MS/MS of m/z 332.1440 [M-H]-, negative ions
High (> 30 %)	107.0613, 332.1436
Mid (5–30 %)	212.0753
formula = C17H23N3O2S
fragments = 212.0753 C10H14NO2S-, 107.0613 C6H7N2-
groups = sulfonamide, benzene ring
smiles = S(=O)(=O)(NCCc1nccnc1C)c1ccc(CC(C)C)cc1
name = 4-(2-methylpropyl)-N-[2-(3-methylpyrazin-2-yl)ethyl]benzene-1-sulfonamide
instrument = Bruker timsTOF Pro 2
collision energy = 20 eV
ccs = 184.8
